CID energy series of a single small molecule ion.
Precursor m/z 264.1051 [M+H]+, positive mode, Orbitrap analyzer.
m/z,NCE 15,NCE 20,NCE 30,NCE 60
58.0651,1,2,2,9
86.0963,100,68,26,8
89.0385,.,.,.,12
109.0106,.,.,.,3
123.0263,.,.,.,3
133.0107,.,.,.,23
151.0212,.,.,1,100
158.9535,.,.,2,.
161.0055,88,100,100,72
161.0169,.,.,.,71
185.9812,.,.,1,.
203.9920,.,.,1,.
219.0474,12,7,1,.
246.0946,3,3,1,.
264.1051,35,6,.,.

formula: C14H17NO2S
smiles: CCN(CC(C)O)C(=O)c1ccc2sccc2c1
